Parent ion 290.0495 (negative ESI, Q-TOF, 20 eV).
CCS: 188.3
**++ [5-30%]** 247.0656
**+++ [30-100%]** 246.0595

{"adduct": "[M-H]-", "neutral_mass": "291.0565", "formula": "C14H13NO4S", "smiles": "O=C(O)c1cc2cc(NC(=O)C3CCCO3)ccc2s1"}
